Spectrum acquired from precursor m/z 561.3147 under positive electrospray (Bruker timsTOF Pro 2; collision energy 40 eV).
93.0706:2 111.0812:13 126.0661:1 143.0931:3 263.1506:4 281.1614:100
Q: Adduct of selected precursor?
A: [2M+H]+
Q: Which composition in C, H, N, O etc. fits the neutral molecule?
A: C13H20N4O3
Q: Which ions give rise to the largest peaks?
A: 281.1614 C13H21N4O3+, 263.1506 C13H19N4O2+, 143.0931 C5H11N4O+, 111.0812 C7H11O+
Q: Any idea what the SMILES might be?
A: C1CC2COC(C(=O)NCCCc3nc(=O)[nH][nH]3)C2C1
